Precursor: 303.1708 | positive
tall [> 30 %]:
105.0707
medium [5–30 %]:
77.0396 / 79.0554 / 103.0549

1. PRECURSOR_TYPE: [M+H]+
2. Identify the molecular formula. C17H22N2O3
3. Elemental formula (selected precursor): C17H23N2O3+
4. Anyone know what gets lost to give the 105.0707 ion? C9H14N2O3
5. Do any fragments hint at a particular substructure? 77.0396 = phenyl
6. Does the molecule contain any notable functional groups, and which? amide, lactam, benzene ring
7. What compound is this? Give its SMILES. Cc1ccc(CN2CCC(NC(=O)C3CCOC3)C2=O)cc1
8. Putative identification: N-{1-[(4-methylphenyl)methyl]-2-oxopyrrolidin-3-yl}oxolane-3-carboxamide
9. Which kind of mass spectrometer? Bruker timsTOF Pro 2
10. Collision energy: 60 eV
11. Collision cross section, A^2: 174.6
